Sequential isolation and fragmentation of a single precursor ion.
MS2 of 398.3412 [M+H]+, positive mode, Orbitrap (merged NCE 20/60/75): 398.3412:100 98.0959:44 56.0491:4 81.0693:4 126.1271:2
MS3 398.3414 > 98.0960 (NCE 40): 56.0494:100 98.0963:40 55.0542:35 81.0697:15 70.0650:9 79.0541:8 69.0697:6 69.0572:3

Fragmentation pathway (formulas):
C27H44NO+ -(C21H32O)-> C6H12N+
Molecular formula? C27H43NO. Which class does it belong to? Lipids and lipid-like molecules / Steroids and steroid derivatives. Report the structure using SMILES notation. CC1CCC2C(C)C3C(CC4C5CC=C6CC(O)CCC6(C)C5CCC43C)N2C1. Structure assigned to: Solanidine. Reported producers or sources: Solanum tuberosum, Veratrum taliense, Solanum chacoense, Fritillaria tortifolia and others.
